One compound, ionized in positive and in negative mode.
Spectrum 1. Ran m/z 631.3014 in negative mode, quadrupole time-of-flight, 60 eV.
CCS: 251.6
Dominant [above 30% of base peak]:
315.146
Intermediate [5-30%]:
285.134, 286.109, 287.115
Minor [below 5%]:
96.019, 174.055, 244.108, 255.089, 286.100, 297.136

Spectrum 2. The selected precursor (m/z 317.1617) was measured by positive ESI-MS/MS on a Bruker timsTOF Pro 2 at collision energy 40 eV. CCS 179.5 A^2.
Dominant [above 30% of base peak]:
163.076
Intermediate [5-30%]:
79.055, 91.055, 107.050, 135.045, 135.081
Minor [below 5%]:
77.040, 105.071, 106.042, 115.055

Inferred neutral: 316.1543 from 631.3014 as [2M-H]-, 316.1544 from 317.1617 as [M+H]+
1. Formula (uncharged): C16H20N4O3
2. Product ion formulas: from the [M+H]+ precursor, 163.076 C10H11O2+; 135.081 C9H11O+; 135.045 C8H7O2+; 107.050 C7H7O+; 91.055 C7H7+
3. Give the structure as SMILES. [nH]1ncnc1C1OCCC1NC(=O)c1ccc(C)c(OCC)c1
4. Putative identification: 3-ethoxy-4-methyl-N-[(2R,3S)-2-(1H-1,2,4-triazol-5-yl)oxolan-3-yl]benzamide
